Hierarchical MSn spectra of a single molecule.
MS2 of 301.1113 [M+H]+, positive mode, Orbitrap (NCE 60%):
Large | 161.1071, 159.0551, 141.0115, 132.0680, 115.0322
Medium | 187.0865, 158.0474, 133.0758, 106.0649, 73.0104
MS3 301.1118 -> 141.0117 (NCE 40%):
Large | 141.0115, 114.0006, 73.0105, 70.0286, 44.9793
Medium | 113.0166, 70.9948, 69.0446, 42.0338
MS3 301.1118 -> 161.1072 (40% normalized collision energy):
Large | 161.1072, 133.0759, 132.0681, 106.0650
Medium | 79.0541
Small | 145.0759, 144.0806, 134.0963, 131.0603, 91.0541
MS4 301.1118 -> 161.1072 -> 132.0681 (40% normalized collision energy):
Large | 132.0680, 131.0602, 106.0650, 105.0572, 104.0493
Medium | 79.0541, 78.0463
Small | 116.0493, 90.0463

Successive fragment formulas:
C15H17N4OS+ -(C10H12N2)-> C5H5N2OS+
C15H17N4OS+ -(C5H4N2OS)-> C10H13N2+ -(C2H5)-> C8H8N2+
State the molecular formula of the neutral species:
C15H16N4OS
What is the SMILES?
CCn1cc(NC(=O)Nc2nc(C)cs2)c2ccccc21
